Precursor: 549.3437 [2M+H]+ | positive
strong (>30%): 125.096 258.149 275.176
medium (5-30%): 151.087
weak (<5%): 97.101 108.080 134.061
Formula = C16H22N2O2
Fragments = 275.176 C16H23N2O2+, 258.149 C16H20NO2+, 151.087 C8H11N2O+, 134.061 C8H8NO+, 125.096 C8H13O+
Smiles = Cc1ccc(C(N)=O)cc1NC(=O)C1C(C)(C)C1(C)C
Instrument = Bruker timsTOF Pro 2
Collision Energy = stepped 20/40/60 eV
Ccs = 243.5
